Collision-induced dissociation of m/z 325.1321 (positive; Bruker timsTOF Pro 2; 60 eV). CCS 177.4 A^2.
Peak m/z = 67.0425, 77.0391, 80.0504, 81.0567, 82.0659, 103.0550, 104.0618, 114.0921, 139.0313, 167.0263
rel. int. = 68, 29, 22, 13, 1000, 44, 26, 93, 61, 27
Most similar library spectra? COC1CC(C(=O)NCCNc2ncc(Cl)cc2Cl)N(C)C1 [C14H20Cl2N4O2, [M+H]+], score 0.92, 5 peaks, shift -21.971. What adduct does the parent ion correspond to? [M+H]+. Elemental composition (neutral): C16H21ClN2O3. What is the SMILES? c1(CNC(=O)C2CC(OC)CN2C)cc(Cl)cc2c1OCC2.
